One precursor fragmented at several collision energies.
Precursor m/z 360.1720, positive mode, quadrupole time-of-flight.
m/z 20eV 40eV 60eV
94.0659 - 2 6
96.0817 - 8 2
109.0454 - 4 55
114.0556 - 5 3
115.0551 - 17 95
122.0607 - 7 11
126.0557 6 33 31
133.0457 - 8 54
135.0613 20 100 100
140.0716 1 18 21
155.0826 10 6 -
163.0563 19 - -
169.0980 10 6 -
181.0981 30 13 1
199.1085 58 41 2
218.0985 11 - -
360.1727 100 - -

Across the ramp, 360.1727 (C19H23FN3O3+) is the base peak at the low end and 135.0613 (C9H8F+) at the high end.
- Determine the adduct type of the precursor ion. [M+H]+
- Which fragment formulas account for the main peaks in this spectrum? 218.0985 C13H13FNO+; 163.0563 C10H8FO+; 135.0613 C9H8F+; 133.0457 C9H6F+; 109.0454 C7H6F+
- Predicted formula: C19H22FN3O3
- Any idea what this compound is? 1-{1-[1-(4-fluorophenyl)cyclopropanecarbonyl]azetidin-3-yl}-N-methyl-5-oxopyrrolidine-3-carboxamide
- SMILES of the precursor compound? CNC(=O)C1CC(=O)N(C2CN(C(=O)C3(c4ccc(F)cc4)CC3)C2)C1
